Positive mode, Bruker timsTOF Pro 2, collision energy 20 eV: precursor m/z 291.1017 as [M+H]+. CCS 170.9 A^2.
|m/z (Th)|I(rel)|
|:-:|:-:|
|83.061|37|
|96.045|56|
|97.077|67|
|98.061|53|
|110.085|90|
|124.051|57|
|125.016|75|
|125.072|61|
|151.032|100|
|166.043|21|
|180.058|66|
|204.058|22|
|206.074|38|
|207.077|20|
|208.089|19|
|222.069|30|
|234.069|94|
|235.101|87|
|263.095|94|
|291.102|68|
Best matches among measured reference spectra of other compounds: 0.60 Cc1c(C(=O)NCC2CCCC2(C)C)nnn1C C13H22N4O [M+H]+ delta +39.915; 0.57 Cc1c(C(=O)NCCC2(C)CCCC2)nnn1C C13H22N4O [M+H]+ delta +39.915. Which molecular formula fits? C14H15ClN4O. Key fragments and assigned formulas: 151.032 C9H8Cl+, 125.016 C7H6Cl+, 124.051 C5H6N3O+. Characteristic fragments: 125.016 = chlorobenzyl. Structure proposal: Cc1c(C(=O)N2CC(c3cccc(Cl)c3)C2)nnn1C.
